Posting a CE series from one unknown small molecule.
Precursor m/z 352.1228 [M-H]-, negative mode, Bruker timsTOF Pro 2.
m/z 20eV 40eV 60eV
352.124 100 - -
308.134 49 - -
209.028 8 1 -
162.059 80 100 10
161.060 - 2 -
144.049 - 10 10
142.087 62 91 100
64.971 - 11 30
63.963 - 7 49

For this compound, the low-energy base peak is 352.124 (C17H22NO5S-) and the high-energy base peak is 142.087 (C7H12NO2-).
1. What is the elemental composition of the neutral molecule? C17H23NO5S
2. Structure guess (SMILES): O=C(O)CC1CCCCN1S(=O)(=O)CCc1ccc2c(c1)CCO2
